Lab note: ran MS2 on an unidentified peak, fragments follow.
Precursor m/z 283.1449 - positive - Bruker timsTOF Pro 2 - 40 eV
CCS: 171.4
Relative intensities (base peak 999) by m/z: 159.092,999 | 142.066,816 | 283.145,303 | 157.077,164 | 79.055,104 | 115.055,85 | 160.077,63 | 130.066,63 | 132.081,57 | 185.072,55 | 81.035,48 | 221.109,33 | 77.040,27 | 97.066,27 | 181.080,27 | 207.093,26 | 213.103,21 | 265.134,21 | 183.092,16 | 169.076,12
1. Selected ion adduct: [M+H]+
2. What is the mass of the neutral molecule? 282.1368
3. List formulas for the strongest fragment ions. 221.109 C15H13N2+; 185.072 C11H9N2O+; 159.092 C10H11N2+; 157.077 C10H9N2+; 142.066 C10H8N+; 130.066 C9H8N+; 81.035 C5H5O+; 79.055 C6H7+
4. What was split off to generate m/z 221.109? C2H6O2
5. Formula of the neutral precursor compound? C17H18N2O2
6. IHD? 10
7. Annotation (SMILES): O=C(NCc1cnc2ccccc2c1)C1CC2CCC1O2
